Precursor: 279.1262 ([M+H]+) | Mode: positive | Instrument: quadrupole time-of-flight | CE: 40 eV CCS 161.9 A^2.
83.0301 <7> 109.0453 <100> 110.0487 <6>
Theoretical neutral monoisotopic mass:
278.1179
Formulas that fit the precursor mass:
C14H19N2O2P (+1.8 ppm), C13H15FN4O2 (+3.7 ppm), C13H24ClO2P (-4.7 ppm); 21 CHNOPSFCl formulas within 10 ppm
Predicted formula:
C13H15FN4O2
Precursor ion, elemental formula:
C13H16FN4O2+
Fragmentation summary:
109.0453 C7H6F+
Diagnostic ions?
109.0453 = fluorobenzyl
RDBE:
8
What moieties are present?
amide; benzene ring; aryl fluoride
In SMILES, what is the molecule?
n1(CC(=O)N(C)Cc2ccc(F)cc2)ncn(C)c1=O
